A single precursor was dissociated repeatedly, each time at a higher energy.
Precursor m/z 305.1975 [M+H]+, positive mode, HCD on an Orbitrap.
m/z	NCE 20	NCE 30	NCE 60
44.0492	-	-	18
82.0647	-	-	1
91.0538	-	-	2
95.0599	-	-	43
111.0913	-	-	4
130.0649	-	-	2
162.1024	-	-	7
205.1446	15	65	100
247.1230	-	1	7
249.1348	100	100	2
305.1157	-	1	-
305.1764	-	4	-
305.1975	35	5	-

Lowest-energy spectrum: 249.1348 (C12H17N4O2+) on top. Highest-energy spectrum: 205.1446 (C11H17N4+) on top.
Write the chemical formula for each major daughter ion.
249.1348 C12H17N4O2+, 205.1446 C11H17N4+, 95.0599 C5H7N2+, 44.0492 C2H6N+
Anyone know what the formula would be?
C16H24N4O2
Structure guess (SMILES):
Cc1cc(N2CC3CN(C(=O)OC(C)(C)C)CC3C2)ncn1
